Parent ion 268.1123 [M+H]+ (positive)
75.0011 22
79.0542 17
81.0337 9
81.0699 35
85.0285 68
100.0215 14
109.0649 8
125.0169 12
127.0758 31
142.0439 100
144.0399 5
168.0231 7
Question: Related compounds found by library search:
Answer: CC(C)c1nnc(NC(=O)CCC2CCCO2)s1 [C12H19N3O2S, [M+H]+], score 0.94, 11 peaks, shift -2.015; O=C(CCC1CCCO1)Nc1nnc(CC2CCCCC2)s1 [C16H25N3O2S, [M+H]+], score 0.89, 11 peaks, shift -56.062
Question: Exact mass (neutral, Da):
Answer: 267.1041
Question: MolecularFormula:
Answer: C12H17N3O2S
Question: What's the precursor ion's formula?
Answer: C12H18N3O2S+
Question: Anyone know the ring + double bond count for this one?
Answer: 6
Question: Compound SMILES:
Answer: O=C(CCC1CCCO1)Nc1nnc(C2CC2)s1
Question: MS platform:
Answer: Bruker timsTOF Pro 2
Question: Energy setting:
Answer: 40 eV
Question: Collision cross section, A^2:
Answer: 159.2
